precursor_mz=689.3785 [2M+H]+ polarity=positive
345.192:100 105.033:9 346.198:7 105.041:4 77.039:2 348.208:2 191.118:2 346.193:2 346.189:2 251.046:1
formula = C18H24N4O3
smiles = O=C(C(=O)N1CCN(C(=O)c2ccccc2)CC1)N1CCCNCC1
instrument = Bruker timsTOF Pro 2
collision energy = stepped 20/40/60 eV
ccs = 278.3
